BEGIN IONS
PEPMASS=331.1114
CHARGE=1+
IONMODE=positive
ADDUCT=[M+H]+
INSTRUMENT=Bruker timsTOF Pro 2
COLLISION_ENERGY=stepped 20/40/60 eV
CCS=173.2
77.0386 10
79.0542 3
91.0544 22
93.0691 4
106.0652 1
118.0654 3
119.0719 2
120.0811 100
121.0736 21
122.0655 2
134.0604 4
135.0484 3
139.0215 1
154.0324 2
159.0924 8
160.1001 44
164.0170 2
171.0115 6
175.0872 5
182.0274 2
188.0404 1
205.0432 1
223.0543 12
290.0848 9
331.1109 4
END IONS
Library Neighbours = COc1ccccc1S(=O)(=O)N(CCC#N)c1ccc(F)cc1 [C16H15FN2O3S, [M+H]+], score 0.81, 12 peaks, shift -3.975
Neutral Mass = 330.1038
Formula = C17H18N2O3S
Precursor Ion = C17H19N2O3S+
Diagnostic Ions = 77.0386 = phenyl
Smiles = COc1ccccc1S(=O)(=O)N(CCC#N)c1cccc(C)c1
